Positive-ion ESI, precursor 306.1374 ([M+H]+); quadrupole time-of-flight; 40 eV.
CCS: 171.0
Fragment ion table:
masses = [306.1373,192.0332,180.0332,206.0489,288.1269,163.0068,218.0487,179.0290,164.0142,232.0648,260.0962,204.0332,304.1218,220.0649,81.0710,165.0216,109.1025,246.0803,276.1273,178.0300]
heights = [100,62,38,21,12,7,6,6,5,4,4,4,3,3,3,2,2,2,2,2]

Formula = C16H20ClN3O
Groups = alcohol, aniline nitrogen, pyridine, aryl chloride
Smiles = OCCC1CCCN(c2ccc3cc(Cl)cnc3n2)CC1
